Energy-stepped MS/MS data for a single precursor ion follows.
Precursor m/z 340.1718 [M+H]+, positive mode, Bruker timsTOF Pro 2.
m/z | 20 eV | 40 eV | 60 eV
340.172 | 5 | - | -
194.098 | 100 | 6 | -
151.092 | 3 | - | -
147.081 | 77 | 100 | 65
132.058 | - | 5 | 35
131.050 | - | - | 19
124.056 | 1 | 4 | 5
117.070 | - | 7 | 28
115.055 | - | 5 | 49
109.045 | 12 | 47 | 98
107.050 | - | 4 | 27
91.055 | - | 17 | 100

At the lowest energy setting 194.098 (C11H13FNO+) is the base peak; at the highest, 91.055 (C7H7+) is.
Peak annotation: 194.098 C11H13FNO+; 115.055 C9H7+; 109.045 C7H6F+; 107.050 C7H7O+; 91.055 C7H7+
Formula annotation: C21H22FNO2
Give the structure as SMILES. C1CC(NC(=O)C2(Cc3ccccc3F)CC2)c2cccc(OC)c21
